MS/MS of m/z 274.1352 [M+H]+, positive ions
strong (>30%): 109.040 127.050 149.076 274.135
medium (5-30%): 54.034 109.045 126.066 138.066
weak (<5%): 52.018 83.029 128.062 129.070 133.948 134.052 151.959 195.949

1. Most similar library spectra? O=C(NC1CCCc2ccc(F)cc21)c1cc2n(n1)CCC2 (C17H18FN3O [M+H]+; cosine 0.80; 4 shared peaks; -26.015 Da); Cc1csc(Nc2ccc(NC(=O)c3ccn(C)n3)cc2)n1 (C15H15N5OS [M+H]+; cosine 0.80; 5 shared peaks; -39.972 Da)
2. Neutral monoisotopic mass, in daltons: 273.1277
3. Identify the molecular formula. C15H16FN3O
4. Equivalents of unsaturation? 9
5. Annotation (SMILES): Cn1ccc(C(=O)N2CCCC2c2cccc(F)c2)n1
6. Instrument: Orbitrap ID-X, MSn scans merged into one pseudo-MS2
7. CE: NCE 20/30/40/60 merged
